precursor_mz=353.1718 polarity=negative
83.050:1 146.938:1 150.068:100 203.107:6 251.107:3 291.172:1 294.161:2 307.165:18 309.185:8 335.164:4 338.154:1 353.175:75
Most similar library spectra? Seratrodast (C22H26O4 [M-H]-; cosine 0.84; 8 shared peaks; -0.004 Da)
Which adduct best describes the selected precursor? [M+HCOO]-
Molecular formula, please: C16H24N2O4
What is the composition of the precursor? C17H25N2O6-
RDB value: 6
Which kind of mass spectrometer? Orbitrap ID-X
Which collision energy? 20% (normalized)
